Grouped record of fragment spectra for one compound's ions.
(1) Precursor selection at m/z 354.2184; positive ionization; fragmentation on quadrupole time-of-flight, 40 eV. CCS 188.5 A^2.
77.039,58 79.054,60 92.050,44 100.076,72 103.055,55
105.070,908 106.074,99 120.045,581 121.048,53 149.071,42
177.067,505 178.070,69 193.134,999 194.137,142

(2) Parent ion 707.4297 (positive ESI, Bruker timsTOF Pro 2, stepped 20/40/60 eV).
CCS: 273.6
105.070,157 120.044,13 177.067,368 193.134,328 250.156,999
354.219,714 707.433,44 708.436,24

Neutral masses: 353.2111 from 354.2184 as [M+H]+; 353.2112 from 707.4297 as [2M+H]+.
Formula: C21H27N3O2
Fragments: from the [M+H]+ precursor, 193.134 C11H17N2O+; 177.067 C9H9N2O2+; 120.045 C7H6NO+; 105.070 C8H9+; 100.076 C5H10NO+
Smiles: CCN(CC)C(=O)c1cccc(NC(=O)CNC(C)c2ccccc2)c1
Name: N,N-diethyl-3-{2-[(1-phenylethyl)amino]acetamido}benzamide
